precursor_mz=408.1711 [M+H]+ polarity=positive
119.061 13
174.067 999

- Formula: C18H25N5O4S
- What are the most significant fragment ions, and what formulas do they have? 174.067 C9H8N3O+
- Going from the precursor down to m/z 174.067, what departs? C9H18N2O3S
- Unsaturation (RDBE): 9
- Structure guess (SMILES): Cn1ncc(C(=O)N2CCCC(S(=O)(=O)N3CCOCC3)C2)c1-n1cccc1
- Title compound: 4-({1-[1-methyl-5-(1H-pyrrol-1-yl)-1H-pyrazole-4-carbonyl]piperidin-3-yl}sulfonyl)morpholine
- Which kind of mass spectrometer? Bruker timsTOF Pro 2
- Which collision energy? 40 eV
- Collision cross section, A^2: 189.5
